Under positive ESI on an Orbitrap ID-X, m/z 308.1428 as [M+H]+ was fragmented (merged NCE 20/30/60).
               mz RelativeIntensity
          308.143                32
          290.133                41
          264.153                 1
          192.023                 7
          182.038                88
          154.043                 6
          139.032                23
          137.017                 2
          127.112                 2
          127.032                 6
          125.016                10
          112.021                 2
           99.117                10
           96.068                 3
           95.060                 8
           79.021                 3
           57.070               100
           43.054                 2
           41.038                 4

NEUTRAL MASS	307.1354
PRECURSOR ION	C15H22N3O2S+
FRAGMENTS	290.133 C15H20N3OS+, 192.023 C8H6N3OS+, 182.038 C7H8N3OS+, 154.043 C6H8N3S+, 139.032 C6H7N2S+, 125.016 C5H5N2S+, 99.117 C7H15+, 57.070 C4H9+
NEUTRAL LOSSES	H2O (water) to 290.133
DIAGNOSTIC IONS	57.070 = butyl cation
FORMULA	C15H21N3O2S
RDBE	7
GROUPS	amide, thiazole, pyrimidine
SMILES	C(=O)(Nc1c(C)nc2sccn2c1=O)C(CCC)CCC
